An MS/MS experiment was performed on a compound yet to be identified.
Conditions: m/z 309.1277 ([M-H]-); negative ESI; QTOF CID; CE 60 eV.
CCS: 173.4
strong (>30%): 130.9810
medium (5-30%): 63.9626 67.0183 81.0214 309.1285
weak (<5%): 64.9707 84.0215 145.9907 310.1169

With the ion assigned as [M-H]-, the free molecule has mass 309.1277 + 1.0073 = 310.1350.
For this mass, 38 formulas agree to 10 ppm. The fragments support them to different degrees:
C15H22N2O3S -0.4 ppm, 99%
C9H23N6O2PS +2.9 ppm, 96%
C12H20F2N2O5 +3.1 ppm, 93%
C12H23FN2O4S -4.1 ppm, 99%
C8H19FN8O2S +4.5 ppm, 99%
Fragment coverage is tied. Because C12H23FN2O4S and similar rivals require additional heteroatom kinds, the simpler C15H22N2O3S is chosen (-0.4 ppm; RDBE 6).
Given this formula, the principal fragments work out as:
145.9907 C4H4NO3S-, loss of C11H17N
130.9810 C4H3O3S-, loss of C11H18N2
67.0183 C4H3O-, loss of C11H18N2O2S
63.9626 O2S-, loss of C15H21N2O
Likely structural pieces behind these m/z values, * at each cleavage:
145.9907 *NS(=O)(=O)c1ccco1
130.9810 *S(=O)(=O)c1ccco1
67.0183 *c1ccco1
The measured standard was N-[(2-aminoadamantan-2-yl)methyl]furan-2-sulfonamide (C15H22N2O3S), SMILES NC1(CNS(=O)(=O)c2ccco2)C2CC3CC(C2)CC1C3.
